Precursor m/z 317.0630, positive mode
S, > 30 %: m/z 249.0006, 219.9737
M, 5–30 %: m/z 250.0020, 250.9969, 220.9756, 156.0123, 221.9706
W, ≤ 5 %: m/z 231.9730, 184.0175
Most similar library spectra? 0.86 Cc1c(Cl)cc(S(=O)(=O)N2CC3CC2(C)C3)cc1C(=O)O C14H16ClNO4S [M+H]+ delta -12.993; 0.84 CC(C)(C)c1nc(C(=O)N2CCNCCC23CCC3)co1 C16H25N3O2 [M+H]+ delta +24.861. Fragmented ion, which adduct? [M+H]+. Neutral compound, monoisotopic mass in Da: 316.0551. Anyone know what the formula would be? C12H16N2O4S2. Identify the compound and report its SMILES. CC1=CCN(S(=O)(=O)c2cccc(S(N)(=O)=O)c2)CC1. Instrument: Bruker timsTOF Pro 2. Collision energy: 20 eV. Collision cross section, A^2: 169.5.
